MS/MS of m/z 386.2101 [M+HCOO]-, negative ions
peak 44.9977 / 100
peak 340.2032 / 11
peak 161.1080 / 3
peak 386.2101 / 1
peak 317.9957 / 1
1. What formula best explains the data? C20H27N3O2
2. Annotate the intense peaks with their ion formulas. 340.2032 C20H26N3O2-; 161.1080 C10H13N2-
3. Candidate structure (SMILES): O=C(Nc1ccccc1N1CCCC1)NC1C2CCOC2C12CCC2
4. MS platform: Orbitrap ID-X
5. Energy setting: NCE 15
